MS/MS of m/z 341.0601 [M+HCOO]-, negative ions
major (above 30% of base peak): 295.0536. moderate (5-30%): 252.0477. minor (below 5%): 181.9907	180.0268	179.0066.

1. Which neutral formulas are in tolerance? C10H11F3N2O5 (-0.4 ppm), C7H14FN6O2PS (-0.5 ppm), C14H14FO4P (+1.8 ppm), C13H13FN2O3S (-4.0 ppm); 29 CHNOPSFCl formulas within 5 ppm
2. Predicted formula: C10H11F3N2O5
3. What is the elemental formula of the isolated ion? C11H12F3N2O7-
4. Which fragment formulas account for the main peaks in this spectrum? 295.0536 C10H10F3N2O5-, 252.0477 C9H9F3NO4-
5. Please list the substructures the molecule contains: alcohol, pyrimidine, trifluoromethyl
6. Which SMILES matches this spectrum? O=c1[nH]c(=O)n(C2CC(O)C(CO)O2)cc1C(F)(F)F
7. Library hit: Trifluridine
8. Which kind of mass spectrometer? Orbitrap ID-X
9. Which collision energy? 20% (normalized)
